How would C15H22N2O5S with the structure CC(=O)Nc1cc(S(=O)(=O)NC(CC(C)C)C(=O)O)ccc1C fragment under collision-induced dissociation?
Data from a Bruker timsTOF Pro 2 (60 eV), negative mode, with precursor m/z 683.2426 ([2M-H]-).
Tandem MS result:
peakList:
- [148.076, 233, "C9H10NO-"]
- [185.036, 26]
- [212.038, 1000, "C9H10NO3S-"]
- [213.050, 34]
- [227.049, 437, "C9H11N2O3S-"]
- [341.117, 300, "C15H21N2O5S-"]
